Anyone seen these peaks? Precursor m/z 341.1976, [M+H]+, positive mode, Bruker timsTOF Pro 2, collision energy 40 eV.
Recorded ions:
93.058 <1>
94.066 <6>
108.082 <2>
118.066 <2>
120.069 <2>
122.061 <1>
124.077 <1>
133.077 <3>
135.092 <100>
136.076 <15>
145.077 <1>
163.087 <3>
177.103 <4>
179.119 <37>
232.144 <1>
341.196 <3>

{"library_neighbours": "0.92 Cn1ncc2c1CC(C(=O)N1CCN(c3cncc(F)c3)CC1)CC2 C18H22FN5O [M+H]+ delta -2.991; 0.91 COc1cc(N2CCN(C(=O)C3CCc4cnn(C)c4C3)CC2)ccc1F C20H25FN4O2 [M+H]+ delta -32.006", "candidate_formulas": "C19H24N4O2 (+1.2 ppm), C14H27F3N4S (-1.6 ppm), C16H25FN4O3 (-2.2 ppm), C19H32OS2 (+2.5 ppm), C14H22F2N8 (-9.5 ppm); 38 CHNOPSFCl formulas within 10 ppm", "formula": "C19H24N4O2", "fragments": "179.119 C10H15N2O+, 177.103 C10H13N2O+, 136.076 C8H10NO+, 135.092 C8H11N2+, 94.066 C6H8N+", "smiles": "C1(C(=O)N2CCN(c3ccccc3O)CC2)CCc2cnn(C)c2C1", "name": "2-[4-(1-methyl-4,5,6,7-tetrahydro-1H-indazole-6-carbonyl)piperazin-1-yl]phenol"}
